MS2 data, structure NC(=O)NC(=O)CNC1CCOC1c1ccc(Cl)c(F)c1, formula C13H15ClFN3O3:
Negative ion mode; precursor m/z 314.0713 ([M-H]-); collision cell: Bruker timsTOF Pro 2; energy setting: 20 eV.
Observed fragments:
314.0707 100
271.0656 88
254.0379 43
111.0558 28
159.0003 21
224.0308 20
128.9920 19
116.0453 12
